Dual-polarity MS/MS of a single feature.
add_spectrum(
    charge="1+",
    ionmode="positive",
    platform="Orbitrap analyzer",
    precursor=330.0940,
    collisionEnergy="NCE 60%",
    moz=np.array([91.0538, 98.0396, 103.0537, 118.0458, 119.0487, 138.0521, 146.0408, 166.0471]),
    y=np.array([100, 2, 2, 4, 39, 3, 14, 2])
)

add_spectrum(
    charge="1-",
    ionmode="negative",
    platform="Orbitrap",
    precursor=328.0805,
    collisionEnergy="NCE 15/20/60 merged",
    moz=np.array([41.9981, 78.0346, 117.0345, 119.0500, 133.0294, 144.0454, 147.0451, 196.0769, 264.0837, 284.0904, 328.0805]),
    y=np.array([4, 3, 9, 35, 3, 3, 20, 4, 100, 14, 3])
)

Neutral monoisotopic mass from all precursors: 329.0867 from 330.0940 as [M+H]+, 329.0878 from 328.0805 as [M-H]-.
Question: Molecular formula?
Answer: C15H14F3NO4
Question: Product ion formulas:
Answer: from the [M-H]- precursor, 284.0904 C14H13F3NO2-, 264.0837 C14H12F2NO2-, 147.0451 C9H7O2-, 119.0500 C8H7O-, 117.0345 C8H5O-
Question: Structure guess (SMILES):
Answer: O=C(C1COc2ccccc21)N1CCC(C(=O)O)(C(F)(F)F)C1
